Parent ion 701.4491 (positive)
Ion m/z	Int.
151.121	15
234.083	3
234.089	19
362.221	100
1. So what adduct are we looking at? [2M+Na]+
2. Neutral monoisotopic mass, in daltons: 339.2311
3. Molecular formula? C21H29N3O
4. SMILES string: CC(Cc1ccc2ccccc2c1)NC(=O)N1CCC(CN(C)C)C1
5. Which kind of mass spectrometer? Bruker timsTOF Pro 2
6. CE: 60 eV
7. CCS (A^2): 260.2
